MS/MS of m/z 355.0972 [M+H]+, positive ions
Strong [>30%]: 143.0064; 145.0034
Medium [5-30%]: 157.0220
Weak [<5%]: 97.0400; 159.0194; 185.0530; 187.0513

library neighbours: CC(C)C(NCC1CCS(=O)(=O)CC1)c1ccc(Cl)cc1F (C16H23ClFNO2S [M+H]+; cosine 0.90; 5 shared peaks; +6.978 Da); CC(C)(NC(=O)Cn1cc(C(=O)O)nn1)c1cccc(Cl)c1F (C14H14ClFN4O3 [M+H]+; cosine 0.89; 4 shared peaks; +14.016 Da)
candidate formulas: C17H20Cl2N2O2 (-0.7 ppm), C15H16ClFN4O3 (+1.2 ppm), C9H18ClF3N4O5 (-5.2 ppm), C8H18F4N6OS2 (-5.8 ppm); 121 CHNOPSFCl formulas within 10 ppm
formula: C15H16ClFN4O3
smiles: CC(C)C(NC(=O)Cn1cc(C(=O)O)nn1)c1ccc(Cl)cc1F
instrument: Bruker timsTOF Pro 2
collision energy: 40 eV
ccs: 189.8
